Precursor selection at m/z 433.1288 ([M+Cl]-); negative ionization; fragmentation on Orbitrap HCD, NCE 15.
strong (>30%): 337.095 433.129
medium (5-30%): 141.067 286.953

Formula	C19H27ClN2O5
Class	Hybrid peptides
Name	(S,S)-Valifenalate
Smiles	COC(=O)CC(NC(=O)C(NC(=O)OC(C)C)C(C)C)c1ccc(Cl)cc1
